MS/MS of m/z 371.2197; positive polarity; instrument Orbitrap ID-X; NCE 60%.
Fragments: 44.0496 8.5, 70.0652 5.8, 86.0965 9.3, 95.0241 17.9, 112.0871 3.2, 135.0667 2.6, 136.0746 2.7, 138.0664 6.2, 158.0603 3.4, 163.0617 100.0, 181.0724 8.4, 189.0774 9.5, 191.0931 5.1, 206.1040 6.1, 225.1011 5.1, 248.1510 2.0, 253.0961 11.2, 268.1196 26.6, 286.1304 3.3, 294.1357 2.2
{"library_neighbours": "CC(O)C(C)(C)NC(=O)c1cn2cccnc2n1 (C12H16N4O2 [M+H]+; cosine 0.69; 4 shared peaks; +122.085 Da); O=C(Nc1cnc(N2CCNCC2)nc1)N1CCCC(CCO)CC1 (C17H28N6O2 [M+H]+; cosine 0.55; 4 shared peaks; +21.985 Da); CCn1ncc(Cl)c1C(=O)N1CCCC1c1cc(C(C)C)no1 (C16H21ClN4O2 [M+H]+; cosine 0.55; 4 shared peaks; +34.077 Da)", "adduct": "[M+H]+", "formula": "C19H26N6O2", "smiles": "COc1ccc(NC(=O)c2cnc(N3CCN(C(C)C)CC3)nc2N)cc1"}
